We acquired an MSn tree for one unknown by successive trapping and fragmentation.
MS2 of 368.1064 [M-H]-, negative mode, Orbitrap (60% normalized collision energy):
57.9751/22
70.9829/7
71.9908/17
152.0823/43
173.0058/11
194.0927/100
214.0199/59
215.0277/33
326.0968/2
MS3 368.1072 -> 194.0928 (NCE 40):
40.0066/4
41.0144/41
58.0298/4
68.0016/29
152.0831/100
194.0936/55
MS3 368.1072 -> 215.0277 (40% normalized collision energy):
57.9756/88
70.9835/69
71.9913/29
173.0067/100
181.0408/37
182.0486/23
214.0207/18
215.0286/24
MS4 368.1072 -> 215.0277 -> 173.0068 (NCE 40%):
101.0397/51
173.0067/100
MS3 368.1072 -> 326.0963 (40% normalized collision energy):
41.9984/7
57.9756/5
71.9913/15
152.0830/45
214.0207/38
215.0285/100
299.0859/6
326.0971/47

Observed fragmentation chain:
C19H18N3O3S- -(C8H11NO2)-> C11H7N2OS- -(CH2N2)-> C10H5OS-
C19H18N3O3S- -(C2H2O)-> C17H16N3O2S-
1. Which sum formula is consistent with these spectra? C19H19N3O3S
2. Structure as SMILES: CC(=O)N1CCC(C(=O)Nc2nc(-c3cc4ccccc4o3)cs2)CC1
